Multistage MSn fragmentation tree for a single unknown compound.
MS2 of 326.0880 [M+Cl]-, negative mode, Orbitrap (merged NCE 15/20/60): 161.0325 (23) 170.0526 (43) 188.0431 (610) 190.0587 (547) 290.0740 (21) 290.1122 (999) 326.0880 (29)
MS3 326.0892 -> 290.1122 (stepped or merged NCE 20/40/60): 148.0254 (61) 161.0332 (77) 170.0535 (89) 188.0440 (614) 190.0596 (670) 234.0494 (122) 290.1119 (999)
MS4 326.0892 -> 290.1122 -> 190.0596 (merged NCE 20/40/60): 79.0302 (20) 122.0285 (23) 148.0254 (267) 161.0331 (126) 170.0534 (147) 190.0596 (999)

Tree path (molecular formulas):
C12H16ClF3N3O2- -(ClH)-> C12H15F3N3O2- -(C5H8O2)-> C7H7F3N3-
Formula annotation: C12H16F3N3O2. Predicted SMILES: CC(C)(C)OC(=O)N1CCc2c(C(F)(F)F)n[nH]c2C1.
